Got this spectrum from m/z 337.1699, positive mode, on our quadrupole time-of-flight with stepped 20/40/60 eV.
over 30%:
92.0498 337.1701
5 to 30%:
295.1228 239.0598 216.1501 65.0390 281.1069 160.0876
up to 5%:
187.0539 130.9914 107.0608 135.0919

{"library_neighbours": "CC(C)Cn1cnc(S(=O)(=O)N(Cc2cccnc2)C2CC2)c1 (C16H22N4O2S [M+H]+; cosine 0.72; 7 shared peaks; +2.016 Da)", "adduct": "[M+H]+", "neutral_mass": "336.1620", "candidate_formulas": "C16H24N4O2S (+1.9 ppm), C11H25ClN8S (+4.4 ppm), C18H25ClN2O2 (+6.4 ppm); 43 CHNOPSFCl formulas within 10 ppm", "formula": "C16H24N4O2S", "fragments": "295.1228 C13H19N4O2S+; 281.1069 C12H17N4O2S+; 239.0598 C9H11N4O2S+; 130.9914 C3H3N2O2S+; 92.0498 C6H6N+", "neutral_losses": "C3H6 (propene) to 295.1228", "smiles": "C(c1cccnc1)N(C(C)C)S(=O)(=O)c1cn(C(C)CC)cn1"}
